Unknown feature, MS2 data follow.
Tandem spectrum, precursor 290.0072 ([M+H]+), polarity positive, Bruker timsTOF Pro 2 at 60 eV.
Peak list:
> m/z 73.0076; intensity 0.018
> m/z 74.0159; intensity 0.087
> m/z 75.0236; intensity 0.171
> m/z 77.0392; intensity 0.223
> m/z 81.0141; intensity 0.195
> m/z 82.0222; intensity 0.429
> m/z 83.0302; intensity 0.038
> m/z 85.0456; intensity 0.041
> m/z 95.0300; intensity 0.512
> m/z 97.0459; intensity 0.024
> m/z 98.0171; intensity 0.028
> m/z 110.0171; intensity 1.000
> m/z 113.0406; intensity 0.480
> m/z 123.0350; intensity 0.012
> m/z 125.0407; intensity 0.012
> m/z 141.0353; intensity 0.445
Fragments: 113.0406 C6H6FO+, 95.0300 C6H4F+, 85.0456 C5H6F+, 83.0302 C5H4F+, 82.0222 C5H3F+, 81.0141 C5H2F+
Formula: C9H8FN3O3S2
Rdbe: 7
Smiles: COc1ccc(S(=O)(=O)Nc2nncs2)c(F)c1
